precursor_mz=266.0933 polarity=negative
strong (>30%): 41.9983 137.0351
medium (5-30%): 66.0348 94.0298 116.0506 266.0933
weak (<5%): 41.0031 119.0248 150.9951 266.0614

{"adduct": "[M-H]-", "neutral_mass": "267.1008", "formula": "C15H13N3O2", "diagnostic_ions": "41.9983 = cyanate", "rdbe": "11", "smiles": "O=C(NCc1cc2ccccc2[nH]1)c1cc[nH]c(=O)c1", "instrument": "Orbitrap ID-X, MSn scans merged into one pseudo-MS2", "collision_energy": "NCE 20/30/40/60 merged"}
